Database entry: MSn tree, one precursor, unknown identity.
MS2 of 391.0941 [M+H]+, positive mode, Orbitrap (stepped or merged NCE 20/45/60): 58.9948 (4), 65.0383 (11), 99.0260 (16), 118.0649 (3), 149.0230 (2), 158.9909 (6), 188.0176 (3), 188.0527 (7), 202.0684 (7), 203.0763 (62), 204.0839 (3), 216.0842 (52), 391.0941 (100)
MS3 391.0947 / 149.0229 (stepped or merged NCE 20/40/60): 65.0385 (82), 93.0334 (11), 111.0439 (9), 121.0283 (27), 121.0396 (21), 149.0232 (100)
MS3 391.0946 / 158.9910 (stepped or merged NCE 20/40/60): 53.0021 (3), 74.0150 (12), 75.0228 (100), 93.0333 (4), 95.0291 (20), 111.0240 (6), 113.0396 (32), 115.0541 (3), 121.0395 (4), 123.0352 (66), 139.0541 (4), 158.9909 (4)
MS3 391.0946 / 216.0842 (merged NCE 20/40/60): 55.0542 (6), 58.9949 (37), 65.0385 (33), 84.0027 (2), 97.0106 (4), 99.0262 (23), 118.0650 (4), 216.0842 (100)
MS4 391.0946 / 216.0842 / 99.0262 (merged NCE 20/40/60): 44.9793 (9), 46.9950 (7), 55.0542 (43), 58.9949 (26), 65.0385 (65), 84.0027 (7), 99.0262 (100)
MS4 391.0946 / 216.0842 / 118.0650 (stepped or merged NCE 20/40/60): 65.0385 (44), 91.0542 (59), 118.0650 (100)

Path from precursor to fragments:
C19H20FN2O2S2+, minus C13H16N2S gives C6H4FO2S+
C19H20FN2O2S2+, minus C6H6FNO2S gives C13H14NS+, minus C8H7N gives C5H7S+
Question: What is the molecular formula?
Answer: C19H19FN2O2S2
Question: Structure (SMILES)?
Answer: Cc1cccc(-c2nc(C)c(CCNS(=O)(=O)c3ccccc3F)s2)c1
